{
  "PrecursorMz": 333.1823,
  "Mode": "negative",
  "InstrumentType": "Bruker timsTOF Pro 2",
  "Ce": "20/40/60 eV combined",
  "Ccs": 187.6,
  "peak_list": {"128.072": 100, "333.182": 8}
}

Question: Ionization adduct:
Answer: [M-H]-
Question: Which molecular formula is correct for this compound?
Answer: C18H26N2O4
Question: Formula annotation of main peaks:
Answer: 128.072 C6H10NO2-
Question: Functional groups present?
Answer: carboxylic acid; urea; benzene ring; piperidine
Question: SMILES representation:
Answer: CC(C)c1ccccc1OCCNC(=O)N1CCCC(C(=O)O)C1
